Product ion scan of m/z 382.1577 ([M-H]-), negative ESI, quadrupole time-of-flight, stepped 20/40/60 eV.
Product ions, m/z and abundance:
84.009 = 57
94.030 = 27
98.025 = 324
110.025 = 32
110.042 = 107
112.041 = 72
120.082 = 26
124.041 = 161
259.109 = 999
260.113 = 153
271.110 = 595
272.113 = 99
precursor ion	C21H21FN3O3-
formula	C21H22FN3O3
smiles	Cc1cccc(NC(=O)CNC(=O)C2CC(=O)N(c3ccccc3F)C2)c1C
